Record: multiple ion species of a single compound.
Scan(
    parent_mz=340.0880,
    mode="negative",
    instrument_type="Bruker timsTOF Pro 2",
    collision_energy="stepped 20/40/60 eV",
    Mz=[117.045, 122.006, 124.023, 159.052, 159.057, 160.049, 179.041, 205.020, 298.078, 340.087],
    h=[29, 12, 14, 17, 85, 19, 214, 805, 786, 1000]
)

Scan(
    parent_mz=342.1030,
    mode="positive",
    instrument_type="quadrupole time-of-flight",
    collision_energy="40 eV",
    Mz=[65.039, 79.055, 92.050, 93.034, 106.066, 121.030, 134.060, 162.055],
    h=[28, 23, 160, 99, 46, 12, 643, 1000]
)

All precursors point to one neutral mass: 341.0953 from 340.0880 as [M-H]-, 341.0957 from 342.1030 as [M+H]+.
Formula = C16H15N5O2S
Fragments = from the [M-H]- precursor, 298.078 C14H12N5OS-, 205.020 C8H5N4OS-, 179.041 C7H7N4S-, 159.057 C9H7N2O-
Smiles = Cc1ccsc1-c1nnc(NC(=O)c2cccc(NC(C)=O)c2)[nH]1
Name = 3-acetamido-N-[5-(3-methylthiophen-2-yl)-4H-1,2,4-triazol-3-yl]benzamide
